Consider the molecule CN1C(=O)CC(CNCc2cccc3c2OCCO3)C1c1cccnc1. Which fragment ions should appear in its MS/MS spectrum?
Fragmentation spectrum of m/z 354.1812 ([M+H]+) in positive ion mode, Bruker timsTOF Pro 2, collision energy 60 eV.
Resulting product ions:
149.059,"100.0"
103.056,"32.2" C8H7+
77.040,"30.4" C6H5+
105.034,"24.7" C7H5O+
93.069,"20.7" C7H9+
91.055,"17.6" C7H7+
121.065,"14.9" C8H9O+
91.052,"10.5"
123.045,"8.2" C7H7O2+
93.032,"7.0"
107.051,"7.0" C7H7O+
131.050,"6.3" C9H7O+
65.038,"4.7" C5H5+
152.083,"3.7"
134.037,"3.5"
104.063,"2.9" C8H8+
147.056,"2.0" C8H7N2O+
Ion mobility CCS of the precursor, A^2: 185.1
